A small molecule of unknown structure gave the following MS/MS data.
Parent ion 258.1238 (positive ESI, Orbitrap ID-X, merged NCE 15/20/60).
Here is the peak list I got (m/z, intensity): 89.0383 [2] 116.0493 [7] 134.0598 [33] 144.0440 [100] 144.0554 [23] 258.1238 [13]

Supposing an [M+H]+ ion, M works out to 258.1238 - 1.0073 = 257.1165 Da.
Candidate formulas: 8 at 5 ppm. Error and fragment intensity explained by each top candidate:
C14H15N3O2 +0.4 ppm, 100%
C6H17ClFN7O -0.7 ppm, 21%
C11H16FN3O3 -4.1 ppm, 21%
Most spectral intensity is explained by C14H15N3O2; it sits at +0.4 ppm with RDBE 9.
Main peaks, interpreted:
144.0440 C9H6NO+, loss of C5H10N2O
116.0493 C8H6N+, loss of C6H10N2O2
Record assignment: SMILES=NC(=O)C1CCN(C(=O)c2ccc3[nH]ccc3c2)C1; formula=C14H15N3O2
